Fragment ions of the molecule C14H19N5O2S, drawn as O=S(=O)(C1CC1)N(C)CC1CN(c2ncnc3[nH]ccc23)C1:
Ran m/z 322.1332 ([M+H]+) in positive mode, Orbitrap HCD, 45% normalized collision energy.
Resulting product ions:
strong (>30%): 159.066 173.082 174.090
medium (5-30%): 147.066 158.071 322.133
weak (<5%): 148.042 187.098 216.124
